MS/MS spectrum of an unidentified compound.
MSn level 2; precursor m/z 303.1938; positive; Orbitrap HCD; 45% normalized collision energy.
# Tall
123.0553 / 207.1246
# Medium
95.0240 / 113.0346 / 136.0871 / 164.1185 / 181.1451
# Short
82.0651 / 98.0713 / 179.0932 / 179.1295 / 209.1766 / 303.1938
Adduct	[M+H]+
Formula	C15H22N6O
Smiles	CCn1cnnc1C1CCN(C(=O)c2ccnn2CC)CC1
Name	1-(1-ETHYL-1H-PYRAZOLE-5-CARBONYL)-4-(4-ETHYL-4H-1,2,4-TRIAZOL-3-YL)PIPERIDINE
